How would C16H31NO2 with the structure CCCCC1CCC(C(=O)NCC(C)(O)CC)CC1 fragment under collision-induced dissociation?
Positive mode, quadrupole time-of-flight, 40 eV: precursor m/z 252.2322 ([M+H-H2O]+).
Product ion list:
#mz	Relative intensity	assignment
69.070	30	C5H9+
79.054	3	C6H7+
81.070	8	C6H9+
83.085	100	C6H11+
86.096	33	C5H12N+
95.086	3	C7H11+
97.101	42	C7H13+
184.171	19	C11H22NO+
